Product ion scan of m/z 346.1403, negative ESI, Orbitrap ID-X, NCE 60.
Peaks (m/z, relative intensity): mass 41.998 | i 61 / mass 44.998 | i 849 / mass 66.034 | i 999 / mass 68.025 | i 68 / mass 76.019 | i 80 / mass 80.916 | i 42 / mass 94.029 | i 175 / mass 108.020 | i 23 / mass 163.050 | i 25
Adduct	[M+HCOO]-
Formula	C16H19N3O3
Smiles	O=C(NCCn1cccc1)c1ccc(OC2CCOC2)nc1
